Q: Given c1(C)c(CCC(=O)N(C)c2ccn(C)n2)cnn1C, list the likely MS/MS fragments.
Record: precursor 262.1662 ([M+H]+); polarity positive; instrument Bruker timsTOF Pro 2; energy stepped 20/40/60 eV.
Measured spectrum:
Mz <- c(109.077, 112.087, 97.064, 151.087, 262.167, 96.056)
ab <- c(100, 88, 16, 13, 13, 4)
ion <- c("C6H9N2+", "C5H10N3+", NA, "C8H11N2O+", "C13H20N5O+", "C4H6N3+")
CCS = 164.0
